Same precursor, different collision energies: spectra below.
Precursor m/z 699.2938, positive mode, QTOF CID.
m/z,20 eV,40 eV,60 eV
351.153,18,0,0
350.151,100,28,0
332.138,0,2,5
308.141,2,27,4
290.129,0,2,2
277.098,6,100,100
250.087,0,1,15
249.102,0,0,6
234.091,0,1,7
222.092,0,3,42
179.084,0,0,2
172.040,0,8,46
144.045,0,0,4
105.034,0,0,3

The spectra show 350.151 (C20H20N3O3+) as the strongest signal at low energy, with 277.098 (C17H13N2O2+) taking its place at high energy.
So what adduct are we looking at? [2M+H]+. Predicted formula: C20H19N3O3. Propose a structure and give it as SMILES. CC(=O)N(C)Cc1cccc(NC(=O)c2ncoc2-c2ccccc2)c1.
